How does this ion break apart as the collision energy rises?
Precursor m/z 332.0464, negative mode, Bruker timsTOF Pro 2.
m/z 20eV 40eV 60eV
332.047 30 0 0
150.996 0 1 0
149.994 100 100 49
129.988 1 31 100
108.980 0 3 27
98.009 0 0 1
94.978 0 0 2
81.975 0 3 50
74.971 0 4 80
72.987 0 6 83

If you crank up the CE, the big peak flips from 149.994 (C3H2F2N3S-) to 129.988 (C3HFN3S-).
adduct	[M-H]-
fragments	149.994 C3H2F2N3S-; 129.988 C3HFN3S-; 81.975 C3NS-
formula	C11H13F2N5OS2
smiles	Cc1cnc(C(C)(C)NC(=O)Nc2nnc(C(F)F)s2)s1
